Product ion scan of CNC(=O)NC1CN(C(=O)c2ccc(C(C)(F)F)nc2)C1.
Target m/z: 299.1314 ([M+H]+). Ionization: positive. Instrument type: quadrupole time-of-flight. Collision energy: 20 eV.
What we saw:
113.071  0.30; 131.082  0.39; 150.036  0.23; 170.042  0.64; 199.068  0.10; 224.100  0.15; 225.084  0.16; 242.111  0.23; 268.090  0.14; 279.126  0.25; 299.132  1.00
